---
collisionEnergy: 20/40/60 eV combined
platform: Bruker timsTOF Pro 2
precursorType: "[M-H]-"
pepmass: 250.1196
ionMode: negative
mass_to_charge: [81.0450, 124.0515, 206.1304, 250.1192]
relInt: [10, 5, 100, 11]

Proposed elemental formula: C12H17N3O3
Structure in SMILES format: C(=O)(O)CC1CCCCN1C(=O)c1n[nH]cc1C
